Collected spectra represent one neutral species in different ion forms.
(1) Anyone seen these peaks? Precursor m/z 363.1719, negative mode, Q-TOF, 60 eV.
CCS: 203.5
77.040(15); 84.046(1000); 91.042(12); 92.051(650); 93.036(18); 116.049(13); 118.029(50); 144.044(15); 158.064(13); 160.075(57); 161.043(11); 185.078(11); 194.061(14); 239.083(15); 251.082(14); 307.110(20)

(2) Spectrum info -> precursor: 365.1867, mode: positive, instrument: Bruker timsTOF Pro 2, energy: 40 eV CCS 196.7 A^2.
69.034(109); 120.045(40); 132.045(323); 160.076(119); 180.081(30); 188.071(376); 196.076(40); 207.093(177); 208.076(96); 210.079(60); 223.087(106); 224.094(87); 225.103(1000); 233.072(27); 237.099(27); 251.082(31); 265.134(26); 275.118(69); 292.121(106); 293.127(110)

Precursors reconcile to 364.1792 from 363.1719 as [M-H]-, 364.1794 from 365.1867 as [M+H]+.
So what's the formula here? C22H24N2O3
What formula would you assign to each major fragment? from the [M+H]+ precursor, 225.103 C14H13N2O+, 207.093 C14H11N2+, 188.071 C11H10NO2+, 160.076 C10H10NO+, 132.045 C8H6NO+
Propose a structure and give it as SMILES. O=C(Nc1cccc(COCC2CC2)c1)c1cccc(NC(=O)C2CC2)c1
